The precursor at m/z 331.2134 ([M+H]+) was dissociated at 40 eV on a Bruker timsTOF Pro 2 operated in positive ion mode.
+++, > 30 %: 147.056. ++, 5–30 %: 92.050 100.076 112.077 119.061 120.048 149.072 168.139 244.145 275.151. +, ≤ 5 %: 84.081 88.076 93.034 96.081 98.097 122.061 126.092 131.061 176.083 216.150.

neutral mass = 330.2056
candidate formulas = C9H28FN8O2P (+1.3 ppm), C18H26N4O2 (+1.7 ppm), C15H27FN4O3 (-1.8 ppm), C14H22N10 (+9.8 ppm), C18H31FO2S (+9.8 ppm); 20 CHNOPSFCl formulas within 10 ppm
formula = C18H26N4O2
groups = amide; tertiary amine; morpholine; pyrrolidine; pyrimidine
smiles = CCC1CN(C(=O)c2cncnc2C2CC2)CC1N1CCOCC1
